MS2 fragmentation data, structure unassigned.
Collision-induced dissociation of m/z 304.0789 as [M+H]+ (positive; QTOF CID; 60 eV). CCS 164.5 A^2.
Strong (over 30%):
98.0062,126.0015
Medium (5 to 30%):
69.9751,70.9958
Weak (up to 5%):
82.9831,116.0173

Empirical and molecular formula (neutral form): C11H17N3O3S2. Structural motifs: amide; sulfonamide; pyrrolidine. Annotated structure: Cc1cc(C(=O)N2CC(C)C(CS(N)(=O)=O)C2)ns1. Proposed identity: rac-[(3R,4R)-4-methyl-1-(5-methyl-1,2-thiazole-3-carbonyl)pyrrolidin-3-yl]methanesulfonamide.
